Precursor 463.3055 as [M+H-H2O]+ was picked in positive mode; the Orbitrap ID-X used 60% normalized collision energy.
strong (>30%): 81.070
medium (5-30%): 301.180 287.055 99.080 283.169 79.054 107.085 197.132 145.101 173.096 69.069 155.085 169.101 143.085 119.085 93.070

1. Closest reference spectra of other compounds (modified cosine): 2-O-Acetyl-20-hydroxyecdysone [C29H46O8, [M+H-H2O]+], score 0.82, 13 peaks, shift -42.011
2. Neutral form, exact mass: 480.3087
3. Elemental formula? C27H44O7
4. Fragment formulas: 301.180 C19H25O3+; 99.080 C6H11O+; 81.070 C6H9+
5. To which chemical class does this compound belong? Steroids and steroid derivatives / Bile acids, alcohols and derivatives
6. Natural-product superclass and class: Terpenoids > Steroids > Ecdysteroids
7. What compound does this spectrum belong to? 20-HYDROXYECDYSONE
8. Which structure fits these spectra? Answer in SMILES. CC(C)(O)CCC(O)C(C)(O)C1CCC2(O)C3=CC(=O)C4CC(O)C(O)CC4(C)C3CCC12C
9. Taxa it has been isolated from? Rhaponticum carthamoides, Ajuga reptans, Rhaponticum integrifolium, Spinacia oleracea, among others
